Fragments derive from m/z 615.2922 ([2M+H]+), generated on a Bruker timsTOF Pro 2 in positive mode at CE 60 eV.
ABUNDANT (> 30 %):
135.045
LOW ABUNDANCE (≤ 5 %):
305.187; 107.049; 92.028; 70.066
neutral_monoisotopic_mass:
307.1420
Molecular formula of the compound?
C16H21NO5
Peak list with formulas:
135.045 C8H7O2+
Tentative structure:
COc1ccc(C(=O)N(CCC(=O)O)C2CCOCC2)cc1
